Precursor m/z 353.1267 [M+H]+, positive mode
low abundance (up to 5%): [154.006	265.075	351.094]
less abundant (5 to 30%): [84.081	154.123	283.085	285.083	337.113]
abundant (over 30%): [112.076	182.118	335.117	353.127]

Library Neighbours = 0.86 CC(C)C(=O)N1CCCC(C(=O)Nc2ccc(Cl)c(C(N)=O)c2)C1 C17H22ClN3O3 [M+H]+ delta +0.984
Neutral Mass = 352.1190
Formula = C17H21ClN2O4
Fragments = 335.117 C17H20ClN2O3+; 182.118 C10H16NO2+; 112.076 C6H10NO+
Neutral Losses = H2O (water) to 335.117
Diagnostic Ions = 84.081 = tetrahydropyridinium (piperidine type)
Smiles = CCCC(=O)N1CCCC(C(=O)Nc2ccc(Cl)c(C(=O)O)c2)C1
Instrument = Bruker timsTOF Pro 2
Collision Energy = 20 eV
Ccs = 185.3
